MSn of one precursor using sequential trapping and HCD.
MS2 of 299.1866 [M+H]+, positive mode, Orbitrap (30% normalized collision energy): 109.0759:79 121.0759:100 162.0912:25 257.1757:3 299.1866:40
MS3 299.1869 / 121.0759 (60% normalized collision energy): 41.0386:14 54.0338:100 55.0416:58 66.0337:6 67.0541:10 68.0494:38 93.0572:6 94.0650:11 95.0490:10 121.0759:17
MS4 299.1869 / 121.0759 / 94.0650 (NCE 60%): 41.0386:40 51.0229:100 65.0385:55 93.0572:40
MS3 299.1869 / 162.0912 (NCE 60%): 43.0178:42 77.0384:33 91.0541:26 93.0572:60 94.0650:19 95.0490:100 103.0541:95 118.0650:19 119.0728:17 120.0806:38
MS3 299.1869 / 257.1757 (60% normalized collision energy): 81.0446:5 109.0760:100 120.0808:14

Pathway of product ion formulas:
C17H23N4O+, minus C10H14N2O gives C7H9N2+, minus CHN gives C6H8N+
C17H23N4O+, minus C7H11N3 gives C10H12NO+
C17H23N4O+, minus C2H2O gives C15H21N4+
formula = C17H22N4O
smiles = CC(=O)Nc1cccc(C(C)NCc2cnc3n2CCC3)c1
